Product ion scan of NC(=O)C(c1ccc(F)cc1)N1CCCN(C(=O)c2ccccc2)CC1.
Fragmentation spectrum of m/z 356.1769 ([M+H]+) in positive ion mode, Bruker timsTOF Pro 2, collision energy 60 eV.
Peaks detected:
77.0387/0.61 C6H5+
97.0451/0.48 C6H6F+
105.0338/0.83 C7H5O+
109.0452/0.07 C7H6F+
124.0562/1.00 C7H7FN+
174.0917/0.04 C11H12NO+
CCS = 182.9
